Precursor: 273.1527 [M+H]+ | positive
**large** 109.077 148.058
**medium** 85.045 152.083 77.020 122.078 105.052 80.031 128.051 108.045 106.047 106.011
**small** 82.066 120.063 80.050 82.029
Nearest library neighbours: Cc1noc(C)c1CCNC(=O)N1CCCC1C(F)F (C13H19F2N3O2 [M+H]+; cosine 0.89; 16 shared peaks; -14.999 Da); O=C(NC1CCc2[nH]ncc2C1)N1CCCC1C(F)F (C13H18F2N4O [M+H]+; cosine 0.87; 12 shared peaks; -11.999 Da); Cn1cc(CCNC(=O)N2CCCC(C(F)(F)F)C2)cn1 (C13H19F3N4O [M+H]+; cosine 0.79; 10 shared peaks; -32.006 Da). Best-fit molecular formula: C12H18F2N4O. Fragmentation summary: 152.083 C7H10N3O+; 148.058 C6H8F2NO+; 128.051 C6H7FNO+; 122.078 C5H10F2N+; 105.052 C5H7F2+; 85.045 C5H6F+; 80.031 C2H4F2N+; 77.020 C3H3F2+. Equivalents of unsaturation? 5. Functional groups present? urea, pyrrolidine, pyrazole. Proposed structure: Cn1cc(CCNC(=O)N2CCCC2C(F)F)cn1. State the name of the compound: (2S)-2-(difluoromethyl)-N-[2-(1-methyl-1H-pyrazol-4-yl)ethyl]pyrrolidine-1-carboxamide. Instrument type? Bruker timsTOF Pro 2. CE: 40 eV. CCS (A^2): 155.4.
